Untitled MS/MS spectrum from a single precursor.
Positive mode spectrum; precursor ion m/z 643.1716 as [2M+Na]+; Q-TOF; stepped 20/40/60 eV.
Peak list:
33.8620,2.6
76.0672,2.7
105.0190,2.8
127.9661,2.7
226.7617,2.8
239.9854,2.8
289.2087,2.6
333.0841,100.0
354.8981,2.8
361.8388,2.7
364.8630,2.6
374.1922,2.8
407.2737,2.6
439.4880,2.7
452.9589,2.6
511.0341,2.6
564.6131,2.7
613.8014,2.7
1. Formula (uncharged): C13H18N4OS2
2. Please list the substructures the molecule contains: methoxy, thioether, pyridine
3. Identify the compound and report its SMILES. CCNc1nnc(SCc2ncc(C)c(OC)c2C)s1
